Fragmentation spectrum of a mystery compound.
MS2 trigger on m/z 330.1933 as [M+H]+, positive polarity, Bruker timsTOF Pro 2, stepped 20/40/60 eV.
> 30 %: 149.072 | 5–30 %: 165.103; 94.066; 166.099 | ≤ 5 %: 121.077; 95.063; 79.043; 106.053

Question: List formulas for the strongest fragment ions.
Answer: 166.099 C8H12N3O+; 165.103 C9H13N2O+; 149.072 C8H9N2O+; 121.077 C7H9N2+; 94.066 C6H8N+
Question: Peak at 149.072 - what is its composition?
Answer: C8H9N2O+
Question: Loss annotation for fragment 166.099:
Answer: C9H12N2O
Question: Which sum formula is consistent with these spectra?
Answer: C17H23N5O2
Question: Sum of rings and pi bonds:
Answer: 9
Question: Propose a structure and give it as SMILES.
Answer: CN(C)c1ccc(C(=O)NC2CCCOC2c2cnn(C)c2)cn1
